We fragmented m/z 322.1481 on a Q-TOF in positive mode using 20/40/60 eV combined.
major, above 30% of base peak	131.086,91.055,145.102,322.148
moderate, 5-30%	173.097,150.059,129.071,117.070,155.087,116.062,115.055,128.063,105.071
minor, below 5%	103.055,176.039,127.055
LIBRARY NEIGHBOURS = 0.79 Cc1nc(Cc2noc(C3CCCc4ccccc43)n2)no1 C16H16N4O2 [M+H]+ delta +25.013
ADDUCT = [M+H]+
NEUTRAL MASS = 321.1399
FORMULA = C17H23NO3S
FRAGMENTS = 173.097 C12H13O+; 155.087 C12H11+; 150.059 C5H12NO2S+; 145.102 C11H13+; 131.086 C10H11+; 129.071 C10H9+; 117.070 C9H9+; 91.055 C7H7+
DIAGNOSTIC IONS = 91.055 = benzyl/tropylium
RDBE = 7
SMILES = CC1C(NC(=O)CC2CC2Cc2ccccc2)CCS1(=O)=O
NAME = 2-[(1RS,2RS)-2-benzylcyclopropyl]-N-[(2RS&,3RS&)-2-methyl-1,1-dioxo-1lambda6-thiolan-3-yl]acetamide
